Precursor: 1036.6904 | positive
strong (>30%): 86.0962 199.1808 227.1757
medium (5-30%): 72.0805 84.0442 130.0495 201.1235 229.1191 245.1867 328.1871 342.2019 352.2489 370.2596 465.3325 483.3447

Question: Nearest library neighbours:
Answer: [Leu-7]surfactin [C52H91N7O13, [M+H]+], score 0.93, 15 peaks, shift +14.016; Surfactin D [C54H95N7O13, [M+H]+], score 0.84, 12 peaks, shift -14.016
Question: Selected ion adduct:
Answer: [M+H]+
Question: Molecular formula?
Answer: C53H93N7O13
Question: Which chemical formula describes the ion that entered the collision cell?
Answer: C53H94N7O13+
Question: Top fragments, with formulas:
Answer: 86.0962 C5H12N+, 72.0805 C4H10N+
Question: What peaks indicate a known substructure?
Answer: 86.0962 = leucine/isoleucine immonium, 72.0805 = valine immonium
Question: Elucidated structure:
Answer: CC(C)CCCCCCCCCC1CC(=O)NC(CCC(=O)O)C(=O)NC(CC(C)C)C(=O)NC(CC(C)C)C(=O)NC(C(C)C)C(=O)NC(CC(=O)O)C(=O)NC(CC(C)C)C(=O)NC(CC(C)C)C(=O)O1
Question: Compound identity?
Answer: Surfactin
Question: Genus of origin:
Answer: Bacillus
Question: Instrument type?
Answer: Orbitrap ID-X
Question: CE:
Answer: NCE 30%
